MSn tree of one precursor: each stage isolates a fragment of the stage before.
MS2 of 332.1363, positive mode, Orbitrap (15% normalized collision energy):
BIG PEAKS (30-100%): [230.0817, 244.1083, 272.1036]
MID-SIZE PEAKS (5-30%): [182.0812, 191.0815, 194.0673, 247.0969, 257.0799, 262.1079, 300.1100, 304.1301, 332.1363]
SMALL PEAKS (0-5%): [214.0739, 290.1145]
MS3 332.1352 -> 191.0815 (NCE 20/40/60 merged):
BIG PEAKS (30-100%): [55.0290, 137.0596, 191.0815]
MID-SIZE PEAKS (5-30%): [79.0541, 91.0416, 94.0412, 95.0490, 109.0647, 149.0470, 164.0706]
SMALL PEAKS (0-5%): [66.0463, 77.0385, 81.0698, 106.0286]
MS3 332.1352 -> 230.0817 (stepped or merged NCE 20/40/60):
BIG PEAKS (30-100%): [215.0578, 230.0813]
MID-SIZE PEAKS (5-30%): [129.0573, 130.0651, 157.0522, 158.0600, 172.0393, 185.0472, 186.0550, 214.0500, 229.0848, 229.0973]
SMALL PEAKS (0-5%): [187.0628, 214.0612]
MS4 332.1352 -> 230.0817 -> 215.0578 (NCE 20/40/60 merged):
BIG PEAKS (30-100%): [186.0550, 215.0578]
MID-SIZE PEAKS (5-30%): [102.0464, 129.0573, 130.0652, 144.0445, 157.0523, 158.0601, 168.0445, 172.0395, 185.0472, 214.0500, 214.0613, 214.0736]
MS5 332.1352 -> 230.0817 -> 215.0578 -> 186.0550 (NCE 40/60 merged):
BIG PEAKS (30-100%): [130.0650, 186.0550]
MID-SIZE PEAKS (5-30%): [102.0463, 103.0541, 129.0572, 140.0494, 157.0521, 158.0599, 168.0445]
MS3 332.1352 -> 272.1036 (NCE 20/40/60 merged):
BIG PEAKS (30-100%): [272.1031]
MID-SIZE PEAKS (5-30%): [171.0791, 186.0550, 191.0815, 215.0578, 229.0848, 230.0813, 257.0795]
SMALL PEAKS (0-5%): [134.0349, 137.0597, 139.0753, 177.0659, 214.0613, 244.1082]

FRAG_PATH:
C15H18N5O4+ -(C2H6N4O)-> C13H12NO3+ -(CH3)-> C12H9NO3+ -(CHO)-> C11H8NO2+
C15H18N5O4+ -(CH4N2O)-> C14H14N3O3+
adduct: [M+H]+
formula: C15H17N5O4
smiles: COC(=O)C1=C(C)Nc2nnnn2C1c1ccc(OC)cc1OC
